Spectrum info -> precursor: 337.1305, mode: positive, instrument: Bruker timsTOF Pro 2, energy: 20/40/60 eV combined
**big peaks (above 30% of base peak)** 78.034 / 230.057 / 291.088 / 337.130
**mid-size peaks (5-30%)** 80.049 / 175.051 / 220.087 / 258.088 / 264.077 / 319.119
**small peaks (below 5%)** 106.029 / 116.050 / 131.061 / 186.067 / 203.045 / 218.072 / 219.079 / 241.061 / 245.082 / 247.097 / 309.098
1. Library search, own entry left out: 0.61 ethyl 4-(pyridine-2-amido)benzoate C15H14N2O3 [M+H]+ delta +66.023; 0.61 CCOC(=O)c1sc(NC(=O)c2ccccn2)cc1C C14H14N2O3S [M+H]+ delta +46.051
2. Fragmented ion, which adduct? [M+H]+
3. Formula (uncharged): C18H16N4O3
4. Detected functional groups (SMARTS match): ester; amide; benzene ring; pyridine; imidazole
5. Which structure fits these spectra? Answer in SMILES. CCOC(=O)c1ccc(-n2ccnc2)c(NC(=O)c2ccccn2)c1
